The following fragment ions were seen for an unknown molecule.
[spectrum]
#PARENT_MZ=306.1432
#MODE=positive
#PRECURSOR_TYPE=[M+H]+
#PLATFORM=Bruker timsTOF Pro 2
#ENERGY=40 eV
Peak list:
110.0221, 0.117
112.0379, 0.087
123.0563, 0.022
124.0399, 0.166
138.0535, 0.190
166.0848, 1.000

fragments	166.0848 C7H11F3N+, 138.0535 C5H7F3N+, 124.0399 C6H6NO2+, 112.0379 C3H5F3N+, 110.0221 C3H3F3N+
formula	C13H18F3N3O2
smiles	Cc1nc(C(=O)NC2CCCN(CC(F)(F)F)C2)c(C)o1
